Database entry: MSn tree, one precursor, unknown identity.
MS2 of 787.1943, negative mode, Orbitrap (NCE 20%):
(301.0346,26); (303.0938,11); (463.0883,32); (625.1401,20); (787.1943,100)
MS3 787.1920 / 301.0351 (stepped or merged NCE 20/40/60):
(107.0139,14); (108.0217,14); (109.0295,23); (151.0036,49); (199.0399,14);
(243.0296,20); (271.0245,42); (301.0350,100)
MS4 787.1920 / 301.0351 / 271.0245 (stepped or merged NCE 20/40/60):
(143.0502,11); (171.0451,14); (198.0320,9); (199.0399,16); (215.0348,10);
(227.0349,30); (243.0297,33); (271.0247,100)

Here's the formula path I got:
C33H39O22-, minus C18H30O15 gives C15H9O7-, minus CH2O gives C14H7O6-
1. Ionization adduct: [M-H]-
2. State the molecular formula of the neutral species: C33H40O22
3. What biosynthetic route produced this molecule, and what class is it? Shikimates and Phenylpropanoids > Flavonoids
4. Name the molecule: Quercetin 3-O-beta-D-glucose-7-O-beta-D-gentiobioside
5. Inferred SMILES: O=c1c(OC2OC(CO)C(O)C(O)C2O)c(-c2ccc(O)c(O)c2)oc2cc(OC3OC(COC4OC(CO)C(O)C(O)C4O)C(O)C(O)C3O)cc(O)c12
6. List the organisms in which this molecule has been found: Gleditsia triacanthos
